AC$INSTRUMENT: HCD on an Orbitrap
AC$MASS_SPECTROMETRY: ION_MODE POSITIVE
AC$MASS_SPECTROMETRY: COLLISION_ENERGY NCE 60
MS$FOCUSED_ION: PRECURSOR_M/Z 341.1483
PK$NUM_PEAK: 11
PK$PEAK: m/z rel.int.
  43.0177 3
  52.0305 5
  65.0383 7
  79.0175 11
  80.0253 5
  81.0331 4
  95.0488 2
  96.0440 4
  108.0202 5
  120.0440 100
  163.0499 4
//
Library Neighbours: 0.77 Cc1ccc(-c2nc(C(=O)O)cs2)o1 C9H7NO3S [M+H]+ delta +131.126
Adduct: [M+H]+
Formula: C19H20N2O4
Precursor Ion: C19H21N2O4+
Smiles: CCCc1ccc(OCc2ccc(C(=O)Nc3cc(C)on3)o2)cc1
